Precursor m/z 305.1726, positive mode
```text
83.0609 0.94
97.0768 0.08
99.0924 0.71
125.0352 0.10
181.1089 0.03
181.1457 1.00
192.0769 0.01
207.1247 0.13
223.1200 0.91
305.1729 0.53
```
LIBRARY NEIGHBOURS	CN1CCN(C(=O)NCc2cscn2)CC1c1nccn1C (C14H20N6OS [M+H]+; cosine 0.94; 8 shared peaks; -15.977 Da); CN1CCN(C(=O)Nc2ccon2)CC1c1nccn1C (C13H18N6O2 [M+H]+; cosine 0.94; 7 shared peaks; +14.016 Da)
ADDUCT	[M+H]+
CANDIDATE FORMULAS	C14H20N6O2 (+1.8 ppm), C19H25FS (-2.6 ppm), C11H24N6O2S (-9.3 ppm); 23 CHNOPSFCl formulas within 10 ppm
FORMULA	C14H20N6O2
GROUPS	tertiary amine, urea, piperazine, imidazole
SMILES	Cc1cc(NC(=O)N2CCN(C)C(c3nccn3C)C2)no1
INSTRUMENT	Bruker timsTOF Pro 2
COLLISION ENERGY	20 eV
CCS	167.1
